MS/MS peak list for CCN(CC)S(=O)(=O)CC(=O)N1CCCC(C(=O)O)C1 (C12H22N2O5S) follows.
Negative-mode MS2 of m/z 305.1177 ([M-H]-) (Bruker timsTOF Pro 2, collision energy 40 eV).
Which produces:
176.039|63 C6H10NO3S-, 162.023|22 C5H8NO3S-, 152.071|61 C8H10NO2-, 140.071|4 C7H10NO2-, 128.071|100 C6H10NO2-, 112.077|2 C6H10NO-, 104.964|2 C2HO3S-, 103.957|49 C2O3S-, 79.956|4 O3S-, 78.984|2 CH3O2S-
